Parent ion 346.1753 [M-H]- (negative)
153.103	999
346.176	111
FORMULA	C16H24F3N3O2
SMILES	O=C(NC1CC1)C1CCCN1C(=O)NC(C1CCCC1)C(F)(F)F
INSTRUMENT	Bruker timsTOF Pro 2
COLLISION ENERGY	20 eV
CCS	176.7
